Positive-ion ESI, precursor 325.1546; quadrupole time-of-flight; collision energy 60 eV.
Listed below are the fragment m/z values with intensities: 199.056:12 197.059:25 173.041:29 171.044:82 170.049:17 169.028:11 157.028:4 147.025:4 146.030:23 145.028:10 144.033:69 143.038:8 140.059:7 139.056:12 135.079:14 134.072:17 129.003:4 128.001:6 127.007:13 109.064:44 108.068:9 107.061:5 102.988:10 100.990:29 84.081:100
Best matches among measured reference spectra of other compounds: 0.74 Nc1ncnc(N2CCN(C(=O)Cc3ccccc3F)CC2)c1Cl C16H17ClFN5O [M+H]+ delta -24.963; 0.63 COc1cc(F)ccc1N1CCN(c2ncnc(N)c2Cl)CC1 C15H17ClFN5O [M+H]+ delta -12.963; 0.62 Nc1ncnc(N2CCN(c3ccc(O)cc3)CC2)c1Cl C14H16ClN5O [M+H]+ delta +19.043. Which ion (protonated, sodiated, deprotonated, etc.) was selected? [M+H]+. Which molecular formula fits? C14H21ClN6O. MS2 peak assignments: 197.059 C8H10ClN4+, 171.044 C6H8ClN4+, 170.049 C7H9ClN3+, 169.028 C6H6ClN4+, 135.079 C9H11O+, 134.072 C7H8N3+, 109.064 C7H9O+, 84.081 C5H10N+. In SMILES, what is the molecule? n1cnc(N2CCN(C3CCCCNC3=O)CC2)c(Cl)c1N. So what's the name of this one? 3-[4-(6-amino-5-chloropyrimidin-4-yl)piperazin-1-yl]azepan-2-one.
